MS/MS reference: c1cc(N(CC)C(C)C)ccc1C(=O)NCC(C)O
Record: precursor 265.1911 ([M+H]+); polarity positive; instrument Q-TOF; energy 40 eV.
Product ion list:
	77.0387 = 0.055 <C6H5+>
	84.0447 = 0.037 <C4H6NO+>
	92.0500 = 0.077 <C6H6N+>
	93.0577 = 0.113 <C6H7N+>
	93.0705 = 0.030
	94.0656 = 0.252 <C6H8N+>
	120.0453 = 0.622 <C7H6NO+>
	120.0817 = 0.187 <C8H10N+>
	122.0973 = 0.246 <C8H12N+>
	136.0639 = 0.111
	137.0706 = 0.075
	148.0766 = 1.000 <C9H10NO+>
	195.1145 = 0.031 <C10H15N2O2+>
